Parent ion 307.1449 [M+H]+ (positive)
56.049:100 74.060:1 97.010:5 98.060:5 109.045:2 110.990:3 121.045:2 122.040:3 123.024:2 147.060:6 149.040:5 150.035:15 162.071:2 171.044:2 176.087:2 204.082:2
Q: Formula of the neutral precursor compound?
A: C16H19FN2O3
Q: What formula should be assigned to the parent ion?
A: C16H20FN2O3+
Q: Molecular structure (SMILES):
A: CC1=C(C(=O)OC(C)C)C(c2ccccc2F)NC(=O)N1C
Q: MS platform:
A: Orbitrap ID-X
Q: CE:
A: NCE 60
